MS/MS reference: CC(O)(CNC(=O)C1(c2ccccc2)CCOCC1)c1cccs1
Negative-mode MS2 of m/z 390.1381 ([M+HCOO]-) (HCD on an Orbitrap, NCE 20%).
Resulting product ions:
ABUNDANT [above 30% of base peak]:
260.128 [C15H18NO3-],344.132 [C19H22NO3S-]
LESS ABUNDANT [5-30%]:
44.998
